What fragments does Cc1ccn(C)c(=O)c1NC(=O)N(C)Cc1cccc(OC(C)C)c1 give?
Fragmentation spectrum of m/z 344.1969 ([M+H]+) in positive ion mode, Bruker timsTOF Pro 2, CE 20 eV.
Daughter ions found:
> 30 %: 149.0966 [C10H13O+], 165.0665 [C8H9N2O2+], 180.1390 [C11H18NO+]
CCS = 182.8
